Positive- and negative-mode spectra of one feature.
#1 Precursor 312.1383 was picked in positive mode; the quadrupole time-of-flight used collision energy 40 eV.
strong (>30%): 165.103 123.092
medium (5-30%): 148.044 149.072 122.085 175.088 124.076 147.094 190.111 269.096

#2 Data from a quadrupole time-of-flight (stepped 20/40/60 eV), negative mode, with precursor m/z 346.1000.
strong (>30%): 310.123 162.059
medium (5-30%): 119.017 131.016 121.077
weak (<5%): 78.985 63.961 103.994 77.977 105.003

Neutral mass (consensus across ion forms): 311.1310 from 312.1383 as [M+H]+; 311.1306 from 346.1000 as [M+Cl]-
Question: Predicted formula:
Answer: C14H21N3O3S
Question: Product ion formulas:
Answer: from the [M+Cl]- precursor, 310.123 C14H20N3O3S-, 162.059 C6H12NO2S-, 131.016 C5H7O2S-, 121.077 C7H9N2-, 119.017 C4H7O2S-
Question: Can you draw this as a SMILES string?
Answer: Cc1ccc(NC(=O)CC2CS(=O)(=O)CCN2C)c(C)n1
